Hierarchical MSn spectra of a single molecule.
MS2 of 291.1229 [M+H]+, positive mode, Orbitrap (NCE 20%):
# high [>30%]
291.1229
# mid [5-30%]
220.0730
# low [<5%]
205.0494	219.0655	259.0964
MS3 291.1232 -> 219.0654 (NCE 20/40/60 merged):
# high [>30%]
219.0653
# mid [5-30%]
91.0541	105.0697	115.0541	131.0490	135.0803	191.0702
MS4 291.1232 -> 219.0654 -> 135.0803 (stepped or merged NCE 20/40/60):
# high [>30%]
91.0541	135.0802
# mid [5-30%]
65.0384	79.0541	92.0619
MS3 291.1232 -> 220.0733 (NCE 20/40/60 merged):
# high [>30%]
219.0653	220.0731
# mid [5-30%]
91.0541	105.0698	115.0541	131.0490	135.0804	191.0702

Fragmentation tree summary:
C16H19O5+ -(C4H8O)-> C12H11O4+
C16H19O5+ -(C4H7O)-> C12H12O4+
Formula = C16H18O5
Class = Phenylpropanoids and polyketides > Coumarins and derivatives
Smiles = C=C(C)C(O)Cc1c(OC)cc2oc(=O)ccc2c1OC
Name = (-)-Toddanol
